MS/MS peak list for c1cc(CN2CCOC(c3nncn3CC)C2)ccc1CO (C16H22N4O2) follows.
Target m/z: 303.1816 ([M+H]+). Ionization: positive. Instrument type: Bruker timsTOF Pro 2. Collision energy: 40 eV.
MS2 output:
77.039:595[C6H5+] 79.055:63[C6H7+] 86.061:73[C4H8NO+] 91.055:689[C7H7+] 93.071:999[C7H9+] 98.072:83[C4H8N3+] 103.055:47[C8H7+] 112.087:76[C5H10N3+] 121.065:973[C8H9O+] 124.088:72[C6H10N3+] 183.124:205[C8H15N4O+] 188.109:82
